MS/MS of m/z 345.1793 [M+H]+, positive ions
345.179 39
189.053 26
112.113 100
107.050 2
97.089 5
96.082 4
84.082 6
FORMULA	C17H23F3N2O2
FRAGMENTS	189.053 C9H8F3O+, 112.113 C7H14N+, 97.089 C6H11N+, 96.082 C6H10N+, 84.082 C5H10N+
DIAGNOSTIC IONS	84.082 = tetrahydropyridinium (piperidine type)
GROUPS	amide, secondary amine, benzene ring, piperidine, trifluoromethyl
NAME	3,3-dimethyl-N-{[4-(2,2,2-trifluoroethoxy)phenyl]methyl}piperidine-2-carboxamide
SMILES	CC1(C)CCCNC1C(=O)NCc1ccc(OCC(F)(F)F)cc1
INSTRUMENT	Bruker timsTOF Pro 2
COLLISION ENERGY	20/40/60 eV combined
CCS	186.3
